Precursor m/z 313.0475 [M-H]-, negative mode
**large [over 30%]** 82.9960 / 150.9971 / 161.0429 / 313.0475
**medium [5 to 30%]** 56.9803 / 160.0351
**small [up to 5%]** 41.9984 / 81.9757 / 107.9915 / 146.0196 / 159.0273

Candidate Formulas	C16H14N2OS2 (+0.1 ppm), C8H7F5N6O2 (-0.9 ppm), C18H9F3O2 (-2.2 ppm), C10H11ClF4N4O (-3.1 ppm), C9H11FN8S2 (+5.0 ppm); 38 CHNOPSFCl formulas within 5 ppm
Formula	C16H14N2OS2
Rdbe	11
Smiles	Cc1ccc(C)c(-c2csc(NC(=O)c3cccs3)n2)c1
Instrument	Orbitrap ID-X, MSn scans merged into one pseudo-MS2
Collision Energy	NCE 20/40/45/60 merged
